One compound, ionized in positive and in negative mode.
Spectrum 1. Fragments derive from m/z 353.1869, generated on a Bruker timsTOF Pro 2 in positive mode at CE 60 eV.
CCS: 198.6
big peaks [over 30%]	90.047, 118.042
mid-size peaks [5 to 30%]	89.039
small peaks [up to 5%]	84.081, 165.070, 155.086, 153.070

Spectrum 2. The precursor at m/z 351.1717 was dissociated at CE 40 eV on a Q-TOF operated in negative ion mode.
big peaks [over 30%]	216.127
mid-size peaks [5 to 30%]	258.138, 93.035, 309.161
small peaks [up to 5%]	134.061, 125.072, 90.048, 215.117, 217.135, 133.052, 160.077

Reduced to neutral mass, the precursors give 352.1796 from 353.1869 as [M+H]+; 352.1790 from 351.1717 as [M-H]-.
FORMULA: C21H24N2O3
FRAGMENTS: from the [M+H]+ precursor, 118.042 C8H6O+; 90.047 C7H6+; 89.039 C7H5+
SMILES: CC(=O)N1CCC(NC(=O)c2ccc(COc3ccccc3)cc2)CC1
NAME: N-(1-acetylpiperidin-4-yl)-4-(phenoxymethyl)benzamide
